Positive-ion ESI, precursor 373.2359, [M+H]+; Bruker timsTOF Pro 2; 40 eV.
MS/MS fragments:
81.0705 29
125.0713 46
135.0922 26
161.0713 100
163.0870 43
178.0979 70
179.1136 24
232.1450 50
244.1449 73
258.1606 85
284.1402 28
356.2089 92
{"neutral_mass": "372.2274", "candidate_formulas": "C19H28N6O2 (+3.4 ppm), C16H29F5N4 (-7.0 ppm), C21H37FS2 (-9.3 ppm); 44 CHNOPSFCl formulas within 10 ppm", "formula": "C19H28N6O2", "fragments": "356.2089 C19H26N5O2+, 258.1606 C15H20N3O+, 161.0713 C9H9N2O+", "smiles": "CCc1noc(C2CCC(NCC3CCn4ncc(C(N)=O)c4C3)CC2)n1"}
